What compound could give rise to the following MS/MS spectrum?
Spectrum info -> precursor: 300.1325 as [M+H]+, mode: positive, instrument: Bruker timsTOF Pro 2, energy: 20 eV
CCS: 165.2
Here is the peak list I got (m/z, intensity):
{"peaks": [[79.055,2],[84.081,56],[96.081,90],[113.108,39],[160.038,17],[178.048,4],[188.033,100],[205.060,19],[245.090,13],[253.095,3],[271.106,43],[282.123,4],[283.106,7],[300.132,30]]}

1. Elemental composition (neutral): C14H16F3N3O
2. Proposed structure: NC1CC12CC(NC(=O)Cc1cccc(C(F)(F)F)n1)C2
3. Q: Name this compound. N-{1-aminospiro[2.3]hexan-5-yl}-2-[6-(trifluoromethyl)pyridin-2-yl]acetamide
